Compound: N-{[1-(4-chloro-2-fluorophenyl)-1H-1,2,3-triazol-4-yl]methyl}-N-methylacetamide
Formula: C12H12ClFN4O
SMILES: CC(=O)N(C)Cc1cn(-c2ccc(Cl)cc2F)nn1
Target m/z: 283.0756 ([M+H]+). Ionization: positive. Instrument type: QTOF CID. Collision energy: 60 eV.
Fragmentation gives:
74.015:12 75.023:14[C6H3+] 98.015:6 99.023:51 100.022:42 108.984:17[C6H2Cl+] 120.037:24 126.034:52 127.042:100 128.991:23[C6H3ClF+] 135.000:13 135.996:8 146.040:10 147.048:25 154.040:9[C9H4N3+] 156.001:9 162.011:11
